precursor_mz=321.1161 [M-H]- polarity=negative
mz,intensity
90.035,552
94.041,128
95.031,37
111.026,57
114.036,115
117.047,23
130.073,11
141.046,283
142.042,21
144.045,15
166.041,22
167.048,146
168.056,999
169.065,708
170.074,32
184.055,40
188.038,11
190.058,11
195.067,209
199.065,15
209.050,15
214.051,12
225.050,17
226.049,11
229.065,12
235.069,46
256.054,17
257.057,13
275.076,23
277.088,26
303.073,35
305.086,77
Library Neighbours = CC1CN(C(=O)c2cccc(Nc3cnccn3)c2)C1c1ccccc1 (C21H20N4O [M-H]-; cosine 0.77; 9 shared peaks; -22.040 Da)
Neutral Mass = 322.1230
Candidate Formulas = C12H23ClN4O2S (+1.1 ppm), C18H15FN4O (+1.2 ppm), C14H20F2O6 (+1.8 ppm), C10H19FN6O3S (+3.2 ppm), C13H21F2N2O3P (-7.5 ppm); 52 CHNOPSFCl formulas within 10 ppm
Formula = C18H15FN4O
Fragments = 305.086 C17H10FN4O-; 168.056 C10H6N3-; 95.031 C6H4F-; 94.041 C4H4N3-; 90.035 C6H4N-
Smiles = CN(C(=O)c1cccc(Nc2cnccn2)c1)c1ccc(F)cc1
Instrument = Bruker timsTOF Pro 2
Collision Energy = 60 eV
Ccs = 174.0
